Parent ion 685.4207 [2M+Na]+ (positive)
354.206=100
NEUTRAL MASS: 331.2147
FORMULA: C20H29NO3
INSTRUMENT: Bruker timsTOF Pro 2
COLLISION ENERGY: 40 eV
CCS: 285.3
